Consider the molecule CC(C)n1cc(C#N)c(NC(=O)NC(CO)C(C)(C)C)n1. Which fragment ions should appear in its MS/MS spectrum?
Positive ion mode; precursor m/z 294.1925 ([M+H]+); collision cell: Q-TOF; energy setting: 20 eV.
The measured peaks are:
strong (>30%): 118.1230 [C6H16NO+] 177.0776 [C8H9N4O+] 294.1932 [C14H24N5O2+]
medium (5-30%): 83.0856 [C6H11+] 135.0308 [C5H3N4O+] 151.0983 [C7H11N4+] 194.1043 [C8H12N5O+] 276.1825 [C14H22N5O+]
weak (<5%): 100.1127 [C6H14N+] 101.0967 [C6H13O+] 109.0511 [C4H5N4+] 144.1023 [C7H14NO2+]
Ion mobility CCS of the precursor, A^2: 174.7
